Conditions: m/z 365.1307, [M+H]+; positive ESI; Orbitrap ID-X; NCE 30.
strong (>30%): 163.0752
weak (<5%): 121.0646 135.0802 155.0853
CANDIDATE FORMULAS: C18H18F2N2O4 (-0.1 ppm), C19H22FO4P (-1.5 ppm), C21H17FN2O3 (+3.0 ppm); 59 CHNOPSFCl formulas within 5 ppm
FORMULA: C18H18F2N2O4
FRAGMENTS: 163.0752 C10H11O2+
RDBE: 10
CLASS: Benzene and substituted derivatives / Phenylacetamides
SMILES: CCc1c(C(=O)NNC(=O)C(O)c2cc(F)cc(F)c2)ccc(O)c1C
